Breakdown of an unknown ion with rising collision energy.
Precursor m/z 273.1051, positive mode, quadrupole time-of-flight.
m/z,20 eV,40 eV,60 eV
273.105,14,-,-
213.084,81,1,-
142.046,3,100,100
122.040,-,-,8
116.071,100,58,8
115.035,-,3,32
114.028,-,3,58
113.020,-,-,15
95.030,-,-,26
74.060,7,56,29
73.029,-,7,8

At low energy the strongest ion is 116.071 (C5H10NO2+), but at high energy 142.046 (C7H6F2N+) outgrows it.
ADDUCT	[M+H]+
FORMULA	C12H14F2N2O3
SMILES	CN(CCC(=O)O)CC(=O)Nc1cc(F)cc(F)c1
